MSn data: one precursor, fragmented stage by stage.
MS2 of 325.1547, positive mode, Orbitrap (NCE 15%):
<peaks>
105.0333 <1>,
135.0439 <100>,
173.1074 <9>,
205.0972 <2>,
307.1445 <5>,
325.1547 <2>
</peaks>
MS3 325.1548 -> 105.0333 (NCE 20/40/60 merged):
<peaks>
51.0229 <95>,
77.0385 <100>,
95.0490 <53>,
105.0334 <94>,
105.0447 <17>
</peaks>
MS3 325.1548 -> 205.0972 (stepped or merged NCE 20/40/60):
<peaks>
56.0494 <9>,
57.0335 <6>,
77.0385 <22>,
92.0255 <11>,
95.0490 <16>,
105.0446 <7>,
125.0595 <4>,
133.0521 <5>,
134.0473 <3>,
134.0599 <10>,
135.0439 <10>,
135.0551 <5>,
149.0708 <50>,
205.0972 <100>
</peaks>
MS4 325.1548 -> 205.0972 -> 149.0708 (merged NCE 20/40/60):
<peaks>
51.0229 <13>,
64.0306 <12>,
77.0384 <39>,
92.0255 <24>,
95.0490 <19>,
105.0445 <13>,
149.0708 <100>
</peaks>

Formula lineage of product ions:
C19H21N2O3+ -(C12H16N2O2)-> C7H5O+
C19H21N2O3+ -(C8H8O)-> C11H13N2O2+ -(C3H4O)-> C8H9N2O+
adduct: [M+H]+
formula: C19H20N2O3
smiles: CCC1=NN(C(=O)c2ccc(OC)cc2)C(O)(c2ccccc2)C1
